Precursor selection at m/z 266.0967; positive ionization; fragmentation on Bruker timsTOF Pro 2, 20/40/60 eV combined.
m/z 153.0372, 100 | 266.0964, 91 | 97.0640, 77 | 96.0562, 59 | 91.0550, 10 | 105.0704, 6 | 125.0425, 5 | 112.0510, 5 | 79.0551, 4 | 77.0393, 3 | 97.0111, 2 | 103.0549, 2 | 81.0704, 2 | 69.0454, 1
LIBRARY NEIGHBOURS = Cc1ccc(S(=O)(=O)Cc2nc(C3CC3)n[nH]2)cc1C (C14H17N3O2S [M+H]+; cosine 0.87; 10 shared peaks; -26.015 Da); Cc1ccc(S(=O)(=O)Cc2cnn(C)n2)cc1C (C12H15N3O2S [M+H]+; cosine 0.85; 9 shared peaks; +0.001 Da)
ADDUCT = [M+H]+
CANDIDATE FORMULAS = C7H10F3N7O (-1.8 ppm), C6H14F3N3O5 (+3.3 ppm), C12H15N3O2S (+3.5 ppm), C8H15N3O7 (-5.9 ppm), C7H15F4N3OS (+8.4 ppm); 24 CHNOPSFCl formulas within 10 ppm
FORMULA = C12H15N3O2S
FRAGMENTS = 153.0372 C8H9OS+; 125.0425 C7H9S+; 105.0704 C8H9+; 96.0562 C4H6N3+; 91.0550 C7H7+
SMILES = Cc1ccc(S(=O)(=O)Cc2ncnn2C)cc1C
